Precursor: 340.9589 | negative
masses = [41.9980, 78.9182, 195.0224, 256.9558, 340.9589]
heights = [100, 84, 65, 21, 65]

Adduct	[M-H]-
Neutral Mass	341.9674
Formula	C12H11BrN2O3S
Fragments	256.9558 C8H6BrN2O3-, 195.0224 C8H7N2O2S-, 78.9182 Br-, 41.9980 CNO-
Diagnostic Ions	78.9182 = bromide, 41.9980 = cyanate
Groups	amide; furan; thiophene; aryl bromide
Name	5-bromo-N-{2-[(2-thienylcarbonyl)amino]ethyl}-2-furamide
Smiles	O=C(NCCNC(=O)c1cccs1)c1ccc(Br)o1
Instrument	Orbitrap ID-X
Collision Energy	20% (normalized)
